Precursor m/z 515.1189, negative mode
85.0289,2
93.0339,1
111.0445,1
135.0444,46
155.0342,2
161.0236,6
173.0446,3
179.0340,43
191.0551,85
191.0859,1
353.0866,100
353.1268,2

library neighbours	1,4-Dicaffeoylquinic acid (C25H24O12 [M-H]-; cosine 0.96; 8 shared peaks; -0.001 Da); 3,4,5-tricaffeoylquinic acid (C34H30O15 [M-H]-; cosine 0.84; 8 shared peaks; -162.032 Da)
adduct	[M-H]-
neutral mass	516.1268
candidate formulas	C23H25F4N2O3PS (+0.4 ppm), C25H24O12 (-1.2 ppm), C18H30ClN2O11P (-2.7 ppm); 283 CHNOPSFCl formulas within 5 ppm
formula	C25H24O12
precursor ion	C25H23O12-
fragments	353.0866 C16H17O9-, 191.0551 C7H11O6-, 179.0340 C9H7O4-, 161.0236 C9H5O3-, 135.0444 C8H7O2-
diagnostic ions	191.0551 = quinate; 179.0340 = caffeate
np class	Shikimates and Phenylpropanoids / Phenylpropanoids (C6-C3)
name	Dicaffeoylquinic acid
smiles	O=C(C=Cc1ccc(O)c(O)c1)OC1CC(O)(C(=O)O)CC(OC(=O)C=Cc2ccc(O)c(O)c2)C1O
main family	Asteraceae
instrument	Orbitrap ID-X
collision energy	merged NCE 15/20/30/60
